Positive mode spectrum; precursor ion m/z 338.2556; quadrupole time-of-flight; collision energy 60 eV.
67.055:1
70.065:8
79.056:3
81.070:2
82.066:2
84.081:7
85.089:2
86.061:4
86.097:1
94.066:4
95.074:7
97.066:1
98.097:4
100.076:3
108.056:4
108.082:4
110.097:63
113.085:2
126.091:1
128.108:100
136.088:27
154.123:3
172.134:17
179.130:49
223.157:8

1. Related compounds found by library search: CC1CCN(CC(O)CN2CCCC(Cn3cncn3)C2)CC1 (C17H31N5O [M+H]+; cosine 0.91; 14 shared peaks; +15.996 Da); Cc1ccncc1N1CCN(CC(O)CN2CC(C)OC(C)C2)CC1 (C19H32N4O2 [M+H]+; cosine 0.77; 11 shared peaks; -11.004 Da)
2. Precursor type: [M+H]+
3. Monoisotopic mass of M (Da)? 337.2478
4. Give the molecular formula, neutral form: C17H31N5O2
5. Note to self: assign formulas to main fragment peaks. 179.130 C9H15N4+, 128.108 C7H14NO+, 110.097 C7H12N+
6. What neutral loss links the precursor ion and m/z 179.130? C8H17NO2
7. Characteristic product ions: 84.081 = tetrahydropyridinium (piperidine type)
8. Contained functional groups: alcohol, tertiary amine, piperidine, morpholine
9. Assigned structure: CC1CN(CC(O)CN2CCCC(Cn3cncn3)C2)CC(C)O1
